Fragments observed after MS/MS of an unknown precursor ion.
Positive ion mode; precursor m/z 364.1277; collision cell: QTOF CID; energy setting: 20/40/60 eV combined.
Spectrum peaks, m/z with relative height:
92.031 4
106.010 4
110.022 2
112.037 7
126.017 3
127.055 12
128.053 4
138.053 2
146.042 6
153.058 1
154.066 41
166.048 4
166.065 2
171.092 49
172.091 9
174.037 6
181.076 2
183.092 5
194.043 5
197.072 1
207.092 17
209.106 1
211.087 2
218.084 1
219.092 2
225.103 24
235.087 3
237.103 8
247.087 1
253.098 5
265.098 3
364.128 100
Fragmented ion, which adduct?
[M+H]+
Give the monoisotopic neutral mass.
363.1195
Report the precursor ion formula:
C18H17F3N3O2+
Assign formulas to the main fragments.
237.103 C15H13N2O+; 207.092 C14H11N2+; 174.037 C7H6F2NO2+; 146.042 C6H6F2NO+; 112.037 C3H5F3N+
Note: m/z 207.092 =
C14H11N2+
Interpret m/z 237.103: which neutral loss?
C3H4F3NO
Candidate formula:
C18H16F3N3O2
RDBE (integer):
11
What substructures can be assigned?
amide, lactam, benzene ring, pyridine, trifluoromethyl
Connectivity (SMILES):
O=C(Nc1ncccc1-c1ccccc1)C1CC(=O)N(CC(F)(F)F)C1
